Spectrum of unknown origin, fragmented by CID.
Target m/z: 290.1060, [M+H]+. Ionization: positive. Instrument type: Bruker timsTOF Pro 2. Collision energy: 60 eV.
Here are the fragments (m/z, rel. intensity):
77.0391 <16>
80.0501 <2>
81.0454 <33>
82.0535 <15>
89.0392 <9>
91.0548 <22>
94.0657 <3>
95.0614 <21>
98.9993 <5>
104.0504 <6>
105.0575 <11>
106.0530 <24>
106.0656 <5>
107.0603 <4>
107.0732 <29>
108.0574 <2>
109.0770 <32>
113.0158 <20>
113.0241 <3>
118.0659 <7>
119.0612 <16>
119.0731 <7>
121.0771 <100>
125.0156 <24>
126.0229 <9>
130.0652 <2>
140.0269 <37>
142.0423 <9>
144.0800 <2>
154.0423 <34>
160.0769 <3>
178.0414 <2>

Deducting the [M+H]+ adduct from the precursor gives 290.1060 - 1.0073 = 289.0987 Da.
formula_candidates=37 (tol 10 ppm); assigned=C15H16ClN3O; error=+1.8 ppm; rdbe=9
Formulas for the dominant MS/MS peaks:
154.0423 C8H9ClN+, loss of C7H8N2O
140.0269 C7H7ClN+, loss of C8H10N2O
109.0770 C6H9N2+, loss of C9H8ClNO
107.0732 C7H9N+, loss of C8H8ClN2O
81.0454 C4H5N2+, loss of C11H12ClNO
Observed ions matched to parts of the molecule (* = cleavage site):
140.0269 *Nc1ccc(Cl)c(C)c1
109.0770 *CCc1nccn1C*
107.0732 *Nc1ccc(*)c(C)c1
Verdict: N-(4-chloro-3-methylphenyl)-5H,6H,7H,8H-imidazo[1,2-a]pyridine-6-carboxamide, formula C15H16ClN3O, SMILES c1(C)cc(NC(=O)C2CCc3nccn3C2)ccc1Cl.
